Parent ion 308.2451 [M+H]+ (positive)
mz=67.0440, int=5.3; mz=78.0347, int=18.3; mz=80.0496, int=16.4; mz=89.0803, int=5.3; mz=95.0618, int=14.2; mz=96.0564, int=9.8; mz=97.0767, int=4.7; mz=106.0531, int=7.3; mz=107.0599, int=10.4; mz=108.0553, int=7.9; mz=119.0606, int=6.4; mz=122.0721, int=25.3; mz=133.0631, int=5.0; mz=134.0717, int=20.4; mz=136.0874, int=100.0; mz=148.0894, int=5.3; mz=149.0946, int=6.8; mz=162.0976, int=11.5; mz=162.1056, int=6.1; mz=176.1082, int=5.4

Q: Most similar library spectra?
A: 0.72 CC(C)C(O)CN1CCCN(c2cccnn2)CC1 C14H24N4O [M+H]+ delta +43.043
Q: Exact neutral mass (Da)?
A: 307.2372
Q: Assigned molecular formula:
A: C16H29N5O
Q: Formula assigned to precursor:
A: C16H30N5O+
Q: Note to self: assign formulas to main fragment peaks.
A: 136.0874 C7H10N3+, 134.0717 C7H8N3+, 122.0721 C6H8N3+, 80.0496 C5H6N+, 78.0347 C5H4N+
Q: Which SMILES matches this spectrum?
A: COCC(NCc1cnc(N2CCN(C)CC2)nc1)C(C)C
Q: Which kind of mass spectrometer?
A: Bruker timsTOF Pro 2
Q: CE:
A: 60 eV
Q: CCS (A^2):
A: 183.8
